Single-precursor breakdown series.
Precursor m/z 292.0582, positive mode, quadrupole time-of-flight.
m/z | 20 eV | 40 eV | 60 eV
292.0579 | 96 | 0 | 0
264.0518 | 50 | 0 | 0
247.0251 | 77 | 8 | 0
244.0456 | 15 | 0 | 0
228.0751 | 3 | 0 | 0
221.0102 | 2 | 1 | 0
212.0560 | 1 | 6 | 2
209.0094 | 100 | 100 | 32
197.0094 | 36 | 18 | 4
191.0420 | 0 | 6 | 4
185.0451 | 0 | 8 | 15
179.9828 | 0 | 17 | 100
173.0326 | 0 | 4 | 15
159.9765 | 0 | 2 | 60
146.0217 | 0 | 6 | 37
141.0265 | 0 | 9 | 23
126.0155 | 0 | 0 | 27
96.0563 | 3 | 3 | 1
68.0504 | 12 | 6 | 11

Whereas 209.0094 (C7H5ClF3N2+) is the most intense fragment under gentle conditions, 179.9828 (C6H2ClF3N+) prevails under harsh ones.
What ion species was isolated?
[M+H]+
Fragment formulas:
209.0094 C7H5ClF3N2+; 197.0094 C6H5ClF3N2+; 179.9828 C6H2ClF3N+; 173.0326 C7H4F3N2+; 159.9765 C6HClF2N+; 146.0217 C6H3F3N+; 141.0265 C6H3F2N2+; 126.0155 C6H2F2N+
Chemical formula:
C10H9ClF3N5
Structure, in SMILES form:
FC(F)(F)c1cnc(NCCc2c[nH]nn2)c(Cl)c1
